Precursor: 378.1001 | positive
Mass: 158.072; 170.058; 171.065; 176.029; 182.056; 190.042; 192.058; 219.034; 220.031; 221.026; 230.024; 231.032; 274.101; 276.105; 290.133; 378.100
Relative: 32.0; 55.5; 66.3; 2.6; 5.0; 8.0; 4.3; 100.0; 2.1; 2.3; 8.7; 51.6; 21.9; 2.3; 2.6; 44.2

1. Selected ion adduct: [M+Na]+
2. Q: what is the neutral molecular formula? C17H17N5O2S
3. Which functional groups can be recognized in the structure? amide; benzene ring
4. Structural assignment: CC(C(=O)Nc1ccccc1)S(=O)Cc1nnnn1-c1ccccc1
5. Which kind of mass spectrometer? Bruker timsTOF Pro 2
6. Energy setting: 20/40/60 eV combined
7. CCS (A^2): 182.6
